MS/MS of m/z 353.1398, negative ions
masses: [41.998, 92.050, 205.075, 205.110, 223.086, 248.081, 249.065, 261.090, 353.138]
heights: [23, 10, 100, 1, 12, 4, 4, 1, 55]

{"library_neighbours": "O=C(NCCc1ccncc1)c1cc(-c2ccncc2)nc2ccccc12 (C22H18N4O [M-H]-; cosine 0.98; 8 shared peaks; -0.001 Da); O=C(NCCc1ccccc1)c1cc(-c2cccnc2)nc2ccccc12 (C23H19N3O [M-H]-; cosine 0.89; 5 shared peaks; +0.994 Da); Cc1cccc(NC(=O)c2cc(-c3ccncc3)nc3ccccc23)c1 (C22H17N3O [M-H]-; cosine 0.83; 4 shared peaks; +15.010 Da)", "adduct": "[M-H]-", "formula": "C22H18N4O", "smiles": "O=C(NCCc1ccncc1)c1cc(-c2ccccn2)nc2ccccc12", "instrument": "Orbitrap ID-X", "collision_energy": "20% (normalized)"}
